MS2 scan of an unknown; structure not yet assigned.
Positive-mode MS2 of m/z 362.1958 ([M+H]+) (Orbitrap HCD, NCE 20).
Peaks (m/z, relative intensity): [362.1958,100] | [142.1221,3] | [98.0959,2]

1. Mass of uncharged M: 361.1889
2. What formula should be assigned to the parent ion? C20H28NO5+
3. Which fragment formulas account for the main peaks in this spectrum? 142.1221 C8H16NO+
4. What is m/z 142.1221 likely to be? C8H16NO+
5. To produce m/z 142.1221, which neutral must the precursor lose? C12H12O4
6. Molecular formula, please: C20H27NO5
7. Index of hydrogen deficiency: 8
8. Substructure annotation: ester, alcohol, tertiary amine, benzene ring, piperidine, furan
9. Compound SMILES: CCOC(=O)c1oc2cccc(OCC(O)CN3CCCCC3)c2c1C
